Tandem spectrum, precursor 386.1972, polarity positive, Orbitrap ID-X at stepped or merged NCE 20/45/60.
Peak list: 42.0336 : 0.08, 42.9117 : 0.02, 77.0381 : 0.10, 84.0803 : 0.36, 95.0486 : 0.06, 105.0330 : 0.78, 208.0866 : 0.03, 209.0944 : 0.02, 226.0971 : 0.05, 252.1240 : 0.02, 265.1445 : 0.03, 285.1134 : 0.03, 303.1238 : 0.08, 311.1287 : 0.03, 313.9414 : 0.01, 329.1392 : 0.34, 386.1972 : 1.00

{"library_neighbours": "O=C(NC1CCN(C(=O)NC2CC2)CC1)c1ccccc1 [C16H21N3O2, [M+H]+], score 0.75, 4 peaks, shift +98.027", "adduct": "[M+H]+", "candidate_formulas": "C19H28FNO6 (-0.4 ppm), C23H23N5O (-0.9 ppm), C15H25ClFN9 (-1.6 ppm), C12H25F2N7O5 (+3.6 ppm), C14H31N3O7S (+4.3 ppm); 28 CHNOPSFCl formulas within 5 ppm", "formula": "C23H23N5O", "fragments": "329.1392 C20H17N4O+, 303.1238 C18H15N4O+, 84.0803 C5H10N+, 77.0381 C6H5+, 42.0336 C2H4N+", "diagnostic_ions": "77.0381 = phenyl", "rdbe": "15", "smiles": "Cc1ccc2nc(N3CCN(C)CC3)c(-c3noc(-c4ccccc4)n3)cc2c1"}
